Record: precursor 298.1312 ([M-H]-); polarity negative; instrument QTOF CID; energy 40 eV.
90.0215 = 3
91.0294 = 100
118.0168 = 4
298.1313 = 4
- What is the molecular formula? C15H17N5O2
- Candidate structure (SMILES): Cn1nccc1C1OCCC1CNC(=O)c1c[nH]c(C#N)c1
